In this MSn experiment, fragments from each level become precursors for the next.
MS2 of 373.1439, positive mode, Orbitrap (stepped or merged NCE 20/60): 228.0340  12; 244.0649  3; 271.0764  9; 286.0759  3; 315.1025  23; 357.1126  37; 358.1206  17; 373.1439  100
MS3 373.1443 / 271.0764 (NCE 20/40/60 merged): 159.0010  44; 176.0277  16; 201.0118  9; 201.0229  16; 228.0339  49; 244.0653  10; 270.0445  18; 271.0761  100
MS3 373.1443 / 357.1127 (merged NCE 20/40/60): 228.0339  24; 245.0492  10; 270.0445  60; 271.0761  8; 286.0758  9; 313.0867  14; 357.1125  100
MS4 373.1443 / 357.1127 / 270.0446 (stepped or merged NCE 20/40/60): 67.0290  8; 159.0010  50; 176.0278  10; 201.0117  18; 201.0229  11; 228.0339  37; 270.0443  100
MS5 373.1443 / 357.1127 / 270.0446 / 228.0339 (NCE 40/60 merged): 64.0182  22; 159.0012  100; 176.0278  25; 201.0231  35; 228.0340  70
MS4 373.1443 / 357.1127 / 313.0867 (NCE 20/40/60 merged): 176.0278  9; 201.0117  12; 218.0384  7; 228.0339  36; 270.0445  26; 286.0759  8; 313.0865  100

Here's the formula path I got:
C17H21N6O2S+, minus C5H10O2 gives C12H11N6S+
C17H21N6O2S+, minus CH4 gives C16H17N6O2S+, minus C4H9NO gives C12H8N5OS+, minus C2H2O gives C10H6N5S+
C17H21N6O2S+, minus CH4 gives C16H17N6O2S+, minus C2H4O gives C14H13N6OS+
- What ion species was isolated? [M+H]+
- Give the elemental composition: C17H20N6O2S
- SMILES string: CC(C)(O)c1cc2nc(-c3cnc(N)nc3)nc(N3CCOCC3)c2s1
